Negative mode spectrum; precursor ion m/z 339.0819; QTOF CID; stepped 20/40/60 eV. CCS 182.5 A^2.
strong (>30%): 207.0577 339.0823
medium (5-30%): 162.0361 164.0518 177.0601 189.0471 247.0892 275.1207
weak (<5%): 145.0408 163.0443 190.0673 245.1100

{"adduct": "[M-H]-", "neutral_mass": "340.0893", "precursor_ion": "C15H16FN2O4S-", "fragments": "207.0577 C10H8FN2O2-, 189.0471 C10H6FN2O-, 164.0518 C9H7FNO-", "formula": "C15H17FN2O4S", "rdbe": "8", "groups": "amide; lactam; sulfone; benzene ring; aryl fluoride", "smiles": "CC1(NC(=O)c2cc3c(cc2F)NC(=O)CC3)CCS(=O)(=O)C1", "name": "7-fluoro-N-(3-methyl-1,1-dioxo-1lambda6-thiolan-3-yl)-2-oxo-1,2,3,4-tetrahydroquinoline-6-carboxamide"}
